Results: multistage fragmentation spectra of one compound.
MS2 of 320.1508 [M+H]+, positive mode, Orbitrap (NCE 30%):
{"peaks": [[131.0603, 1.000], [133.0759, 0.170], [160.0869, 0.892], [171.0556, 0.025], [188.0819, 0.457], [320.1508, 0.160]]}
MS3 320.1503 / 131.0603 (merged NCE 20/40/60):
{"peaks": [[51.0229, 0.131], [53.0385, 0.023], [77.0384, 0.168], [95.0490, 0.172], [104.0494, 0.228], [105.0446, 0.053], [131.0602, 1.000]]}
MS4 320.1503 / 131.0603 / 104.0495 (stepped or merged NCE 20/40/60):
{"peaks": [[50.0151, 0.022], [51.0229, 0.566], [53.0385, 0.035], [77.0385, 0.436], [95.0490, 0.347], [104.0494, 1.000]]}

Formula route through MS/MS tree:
C18H18N5O+, minus C10H11N3O gives C8H7N2+, minus CHN gives C7H6N+
1. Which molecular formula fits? C18H17N5O
2. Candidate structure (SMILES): Cc1nc2ccccc2n1Cc1nc2ccccc2n1CC(N)=O
